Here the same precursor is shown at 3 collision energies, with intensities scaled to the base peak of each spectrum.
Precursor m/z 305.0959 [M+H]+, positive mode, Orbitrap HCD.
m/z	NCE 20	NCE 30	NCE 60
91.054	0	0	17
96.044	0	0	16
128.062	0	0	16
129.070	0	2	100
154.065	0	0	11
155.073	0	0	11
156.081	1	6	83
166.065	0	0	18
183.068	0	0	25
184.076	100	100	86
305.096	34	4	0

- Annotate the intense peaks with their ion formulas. 184.076 C12H10NO+, 183.068 C12H9NO+, 166.065 C12H8N+, 156.081 C11H10N+, 154.065 C11H8N+, 96.044 C5H6NO+
- State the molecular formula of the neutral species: C15H16N2O3S
- Structure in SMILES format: O=S(=O)(NCc1cccnc1Oc1ccccc1)C1CC1
- Any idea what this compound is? N-[(2-PHENOXYPYRIDIN-3-YL)METHYL]CYCLOPROPANESULFONAMIDE
